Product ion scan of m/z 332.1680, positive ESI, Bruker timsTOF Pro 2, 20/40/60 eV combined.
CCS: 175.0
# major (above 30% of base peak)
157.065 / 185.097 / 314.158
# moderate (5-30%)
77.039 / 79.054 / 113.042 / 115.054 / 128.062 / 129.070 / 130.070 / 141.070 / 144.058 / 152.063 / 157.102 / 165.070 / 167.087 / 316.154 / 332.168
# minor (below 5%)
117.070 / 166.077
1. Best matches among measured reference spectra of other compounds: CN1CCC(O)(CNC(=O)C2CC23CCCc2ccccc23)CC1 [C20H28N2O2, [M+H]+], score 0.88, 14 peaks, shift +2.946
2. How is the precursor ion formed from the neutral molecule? [M+H]+
3. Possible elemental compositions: C19H25NO2S (+0.4 ppm), C16H24ClF2N3 (-5.9 ppm), C17H24F3NS (+7.8 ppm), C10H22N9O2P (-8.1 ppm); 39 CHNOPSFCl formulas within 10 ppm
4. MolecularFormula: C19H25NO2S
5. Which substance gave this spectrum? N-[(4-hydroxythian-4-yl)methyl]-3',4'-dihydro-2'H-spiro[cyclopropane-1,1'-naphthalene]-3-carboxamide
6. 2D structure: O=C(NCC1(O)CCSCC1)C1CC12CCCc1ccccc12
